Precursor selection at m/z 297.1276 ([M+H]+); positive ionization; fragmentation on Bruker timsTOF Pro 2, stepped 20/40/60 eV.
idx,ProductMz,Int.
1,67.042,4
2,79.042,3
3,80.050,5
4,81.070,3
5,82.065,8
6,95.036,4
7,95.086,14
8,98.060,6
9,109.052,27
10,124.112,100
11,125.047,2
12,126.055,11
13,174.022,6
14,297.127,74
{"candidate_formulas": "C11H21FN2O4S (-1.0 ppm), C14H20N2O3S (+2.9 ppm), C11H18F2N2O5 (+6.6 ppm), C15H21O4P (+8.7 ppm), C9H18F2N6OS (-9.3 ppm); 32 CHNOPSFCl formulas within 10 ppm", "formula": "C14H20N2O3S", "precursor_ion": "C14H21N2O3S+", "smiles": "C1CCC2CN(S(=O)(=O)c3cncc(OC)c3)CC2C1"}
